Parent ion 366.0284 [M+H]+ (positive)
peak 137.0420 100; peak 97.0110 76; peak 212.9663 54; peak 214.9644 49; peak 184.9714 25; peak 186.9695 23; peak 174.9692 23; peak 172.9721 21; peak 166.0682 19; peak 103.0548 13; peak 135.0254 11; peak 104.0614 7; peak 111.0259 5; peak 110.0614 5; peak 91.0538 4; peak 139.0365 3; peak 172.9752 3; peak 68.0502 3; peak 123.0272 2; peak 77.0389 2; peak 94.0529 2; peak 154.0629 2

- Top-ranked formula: C15H16BrN3OS
- For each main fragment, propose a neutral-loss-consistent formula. 212.9663 C7H6BrN2O+; 184.9714 C6H6BrN2+; 172.9721 C5H6BrN2+; 137.0420 C8H9S+; 97.0110 C5H5S+
- Structure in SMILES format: O=C(CN1CCCC1c1cccs1)Nc1ccc(Br)cn1
- Instrument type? Bruker timsTOF Pro 2
- CE: 40 eV
- Collision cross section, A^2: 174.6
